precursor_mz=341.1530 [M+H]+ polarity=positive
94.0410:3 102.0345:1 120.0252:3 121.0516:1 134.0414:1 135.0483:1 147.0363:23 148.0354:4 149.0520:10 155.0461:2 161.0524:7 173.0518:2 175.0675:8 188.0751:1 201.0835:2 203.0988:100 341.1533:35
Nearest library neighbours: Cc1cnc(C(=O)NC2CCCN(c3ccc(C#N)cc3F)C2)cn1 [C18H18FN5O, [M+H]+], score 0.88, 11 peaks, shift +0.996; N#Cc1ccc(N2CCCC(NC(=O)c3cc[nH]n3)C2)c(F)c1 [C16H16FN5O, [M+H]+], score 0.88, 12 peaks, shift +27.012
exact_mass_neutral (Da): 340.1448
Provide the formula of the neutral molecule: C17H17FN6O
Moieties: amide; aniline nitrogen; nitrile; benzene ring; piperidine; aryl fluoride
Predicted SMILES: N#Cc1ccc(N2CCCC(NC(=O)c3nccnc3N)C2)c(F)c1
MS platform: Bruker timsTOF Pro 2
Which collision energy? 20/40/60 eV combined
Collision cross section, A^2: 171.2
